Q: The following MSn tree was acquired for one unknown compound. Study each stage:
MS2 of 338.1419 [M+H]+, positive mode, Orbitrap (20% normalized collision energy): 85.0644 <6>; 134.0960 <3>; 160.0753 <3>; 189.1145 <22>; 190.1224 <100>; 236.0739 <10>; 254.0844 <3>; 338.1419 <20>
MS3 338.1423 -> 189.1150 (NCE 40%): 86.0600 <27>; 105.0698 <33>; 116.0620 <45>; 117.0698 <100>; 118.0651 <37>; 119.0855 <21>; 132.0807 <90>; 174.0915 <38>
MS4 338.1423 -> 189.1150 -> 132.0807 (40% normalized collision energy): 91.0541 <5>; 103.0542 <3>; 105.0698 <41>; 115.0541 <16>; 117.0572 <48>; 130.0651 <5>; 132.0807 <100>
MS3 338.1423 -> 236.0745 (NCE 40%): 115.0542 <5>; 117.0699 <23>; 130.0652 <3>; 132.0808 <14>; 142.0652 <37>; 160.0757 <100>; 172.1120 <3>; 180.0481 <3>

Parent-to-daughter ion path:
C17H24NO4S+ -(C5H9O3S)-> C12H15NO+ -(C3H5O)-> C9H10N+
C17H24NO4S+ -(C5H10O2)-> C12H14NO2S+
Which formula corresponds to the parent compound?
C17H23NO4S
SMILES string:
CC(C(=O)N1CCc2ccccc2C1)S(=O)(=O)C1CCOCC1
